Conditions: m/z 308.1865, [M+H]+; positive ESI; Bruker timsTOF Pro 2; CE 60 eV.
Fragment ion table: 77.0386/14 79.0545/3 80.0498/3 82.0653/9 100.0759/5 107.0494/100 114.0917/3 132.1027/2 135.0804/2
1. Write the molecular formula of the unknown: C17H25NO4
2. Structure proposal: CCOc1ccc(CCC(=O)N2CC(OC)CC2CO)cc1
3. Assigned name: 3-(4-ethoxyphenyl)-1-[(2S,4S)-2-(hydroxymethyl)-4-methoxypyrrolidin-1-yl]propan-1-one
